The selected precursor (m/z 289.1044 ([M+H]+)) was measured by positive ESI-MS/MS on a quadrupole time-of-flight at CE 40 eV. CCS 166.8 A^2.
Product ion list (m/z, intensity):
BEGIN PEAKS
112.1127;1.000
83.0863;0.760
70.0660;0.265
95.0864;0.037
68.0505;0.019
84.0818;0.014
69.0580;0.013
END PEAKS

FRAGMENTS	112.1127 C7H14N+, 83.0863 C6H11+, 70.0660 C4H8N+
FORMULA	C12H20N2O2S2
GROUPS	secondary amine; sulfonamide; piperidine; thiophene
SMILES	Cc1csc(S(=O)(=O)NC2CCNCC2(C)C)c1
NAME	N-(3,3-dimethylpiperidin-4-yl)-4-methylthiophene-2-sulfonamide
